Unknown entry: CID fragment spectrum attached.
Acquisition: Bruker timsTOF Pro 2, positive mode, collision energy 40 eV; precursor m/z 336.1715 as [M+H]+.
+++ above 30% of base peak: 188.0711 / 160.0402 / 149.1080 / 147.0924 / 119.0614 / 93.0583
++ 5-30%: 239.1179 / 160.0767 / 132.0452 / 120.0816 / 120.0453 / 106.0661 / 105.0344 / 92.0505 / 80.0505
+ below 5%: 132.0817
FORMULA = C20H21N3O2
SMILES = CCOc1ccc2cc(C(=O)N(Cc3ccncc3)C3CC3)[nH]c2c1
